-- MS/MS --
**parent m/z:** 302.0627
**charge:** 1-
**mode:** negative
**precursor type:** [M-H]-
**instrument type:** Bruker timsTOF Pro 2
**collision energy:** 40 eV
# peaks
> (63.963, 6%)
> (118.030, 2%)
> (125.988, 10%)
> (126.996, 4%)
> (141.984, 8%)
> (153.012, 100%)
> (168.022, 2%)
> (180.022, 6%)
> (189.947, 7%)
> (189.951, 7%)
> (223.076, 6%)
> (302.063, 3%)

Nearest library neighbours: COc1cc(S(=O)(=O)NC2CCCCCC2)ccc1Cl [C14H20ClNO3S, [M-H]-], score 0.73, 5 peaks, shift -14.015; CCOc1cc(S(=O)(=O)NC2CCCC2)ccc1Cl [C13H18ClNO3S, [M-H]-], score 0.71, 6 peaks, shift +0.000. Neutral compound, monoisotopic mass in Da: 303.0696. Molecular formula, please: C13H18ClNO3S. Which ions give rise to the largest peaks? 126.996 C6H4ClO-, 125.988 C6H3ClO-, 63.963 O2S-. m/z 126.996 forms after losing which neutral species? C7H13NO2S. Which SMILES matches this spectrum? COc1cc(S(=O)(=O)NC2CCCCC2)ccc1Cl.
